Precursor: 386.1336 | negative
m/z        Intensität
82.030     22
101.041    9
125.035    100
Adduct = [M+HCOO]-
Neutral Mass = 341.1351
Formula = C16H18F3N3O2
Smiles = NC(=O)NC1(C(=O)N(Cc2ccc(C(F)(F)F)cc2)C2CC2)CC1
Instrument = Bruker timsTOF Pro 2
Collision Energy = 60 eV
Ccs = 185.3
